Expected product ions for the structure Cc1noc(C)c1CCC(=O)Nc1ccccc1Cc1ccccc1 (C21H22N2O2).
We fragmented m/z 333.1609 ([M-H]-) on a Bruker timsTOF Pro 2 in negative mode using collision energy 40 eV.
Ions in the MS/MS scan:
abundant [30-100%]:
182.0979 [C13H12N-]
less abundant [5-30%]:
180.0816 [C13H10N-] 124.0766 [C7H10NO-] 106.0668 [C7H8N-] 83.0509
low abundance [0-5%]:
206.0969 [C15H12N-] 192.0814 [C14H10N-] 109.0307 108.0462 [C6H6NO-]
CCS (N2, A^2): 184.5
